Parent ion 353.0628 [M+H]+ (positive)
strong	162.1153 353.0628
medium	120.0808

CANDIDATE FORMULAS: C15H16N2O4S2 (+1.1 ppm), C10H14ClF5N4S (+2.1 ppm), C10H9ClN10O3 (+2.2 ppm); 72 CHNOPSFCl formulas within 5 ppm
FORMULA: C15H16N2O4S2
FRAGMENTS: 162.1153 C10H14N2+, 120.0808 C8H10N+
SMILES: O=C(O)c1cc(S(=O)(=O)N2CCN(c3ccccc3)CC2)cs1
INSTRUMENT: Orbitrap ID-X
COLLISION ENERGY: NCE 20
